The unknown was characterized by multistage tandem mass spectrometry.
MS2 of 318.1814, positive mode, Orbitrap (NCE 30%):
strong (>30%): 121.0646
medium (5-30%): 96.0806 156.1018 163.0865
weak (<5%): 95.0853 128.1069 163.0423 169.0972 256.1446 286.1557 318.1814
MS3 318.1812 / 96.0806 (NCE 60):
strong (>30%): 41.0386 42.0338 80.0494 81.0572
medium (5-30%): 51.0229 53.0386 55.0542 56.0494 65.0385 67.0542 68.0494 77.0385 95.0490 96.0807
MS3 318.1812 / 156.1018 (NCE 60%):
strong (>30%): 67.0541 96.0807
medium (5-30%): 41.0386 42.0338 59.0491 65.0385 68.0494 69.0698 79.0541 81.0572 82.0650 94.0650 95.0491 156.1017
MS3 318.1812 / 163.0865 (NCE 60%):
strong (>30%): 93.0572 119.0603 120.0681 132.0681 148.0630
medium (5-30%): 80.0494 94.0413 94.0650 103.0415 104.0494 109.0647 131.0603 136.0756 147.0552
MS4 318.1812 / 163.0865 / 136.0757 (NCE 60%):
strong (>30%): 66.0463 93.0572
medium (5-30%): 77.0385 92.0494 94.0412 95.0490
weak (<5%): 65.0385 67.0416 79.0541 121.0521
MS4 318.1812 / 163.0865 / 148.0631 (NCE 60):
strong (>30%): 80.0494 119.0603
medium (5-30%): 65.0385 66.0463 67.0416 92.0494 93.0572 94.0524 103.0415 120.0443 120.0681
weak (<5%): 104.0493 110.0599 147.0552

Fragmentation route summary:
C17H24N3O3+, minus C11H14N2O3 gives C6H10N+
C17H24N3O3+, minus C8H13NO2 gives C9H11N2O+, minus CHN gives C8H10NO+
C17H24N3O3+, minus C8H13NO2 gives C9H11N2O+, minus CH3 gives C8H8N2O+
adduct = [M+H]+
formula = C17H23N3O3
smiles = C1CNCCC1(COC)c1nc(Cc2ccc(OC)cc2)no1
